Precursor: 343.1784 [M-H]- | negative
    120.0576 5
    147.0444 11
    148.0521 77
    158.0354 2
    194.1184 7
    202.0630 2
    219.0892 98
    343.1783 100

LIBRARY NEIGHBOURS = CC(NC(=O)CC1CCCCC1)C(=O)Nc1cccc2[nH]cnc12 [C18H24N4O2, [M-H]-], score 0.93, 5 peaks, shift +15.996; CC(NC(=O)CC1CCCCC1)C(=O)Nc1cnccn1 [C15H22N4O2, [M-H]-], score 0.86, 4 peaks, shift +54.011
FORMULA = C18H24N4O3
FRAGMENTS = 219.0892 C10H11N4O2-, 194.1184 C11H16NO2-, 148.0521 C7H6N3O-, 120.0576 C6H6N3-
RDBE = 9
GROUPS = amide; benzene ring; imidazole
NAME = 2-(2-cyclohexylacetamido)-N-(2-oxo-2,3-dihydro-1H-1,3-benzodiazol-5-yl)propanamide
SMILES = CC(NC(=O)CC1CCCCC1)C(=O)Nc1ccc2[nH]c(=O)[nH]c2c1
INSTRUMENT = Bruker timsTOF Pro 2
COLLISION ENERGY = 20/40/60 eV combined
CCS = 195.4
